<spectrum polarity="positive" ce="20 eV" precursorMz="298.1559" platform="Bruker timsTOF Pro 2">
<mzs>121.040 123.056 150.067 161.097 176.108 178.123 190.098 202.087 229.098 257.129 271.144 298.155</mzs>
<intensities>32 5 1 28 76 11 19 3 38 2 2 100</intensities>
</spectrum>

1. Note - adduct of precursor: [M+H]+
2. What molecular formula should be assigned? C17H19N3O2
3. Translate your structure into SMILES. COc1ccccc1C1CCCN1C(=O)c1cncnc1C
4. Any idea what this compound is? 5-[2-(2-methoxyphenyl)pyrrolidine-1-carbonyl]-4-methylpyrimidine
